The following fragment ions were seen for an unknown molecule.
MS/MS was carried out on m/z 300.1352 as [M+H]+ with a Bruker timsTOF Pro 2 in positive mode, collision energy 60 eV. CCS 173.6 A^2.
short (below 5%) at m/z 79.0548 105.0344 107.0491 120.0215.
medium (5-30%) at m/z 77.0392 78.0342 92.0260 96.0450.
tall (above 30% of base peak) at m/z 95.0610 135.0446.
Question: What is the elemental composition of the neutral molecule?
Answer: C16H17N3O3
Question: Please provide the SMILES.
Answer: COc1ccccc1C(=O)NCCC(=O)Nc1ccncc1
